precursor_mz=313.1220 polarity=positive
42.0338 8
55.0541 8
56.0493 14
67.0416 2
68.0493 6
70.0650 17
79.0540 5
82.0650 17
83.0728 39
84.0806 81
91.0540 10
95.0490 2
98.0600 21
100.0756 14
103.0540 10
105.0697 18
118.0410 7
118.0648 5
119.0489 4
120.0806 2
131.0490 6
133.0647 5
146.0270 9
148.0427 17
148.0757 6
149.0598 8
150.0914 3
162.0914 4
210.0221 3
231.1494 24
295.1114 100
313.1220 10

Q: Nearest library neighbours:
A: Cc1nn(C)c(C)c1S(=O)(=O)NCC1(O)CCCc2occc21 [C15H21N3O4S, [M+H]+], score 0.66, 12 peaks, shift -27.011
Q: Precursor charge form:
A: [M+H]+
Q: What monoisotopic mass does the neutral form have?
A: 312.1144
Q: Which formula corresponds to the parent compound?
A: C14H20N2O4S
Q: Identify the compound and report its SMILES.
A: O=C(O)c1cccc(CCNS(=O)(=O)N2CCCCC2)c1
Q: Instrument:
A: Orbitrap ID-X, MSn scans merged into one pseudo-MS2
Q: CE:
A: merged NCE 20/30/40/60
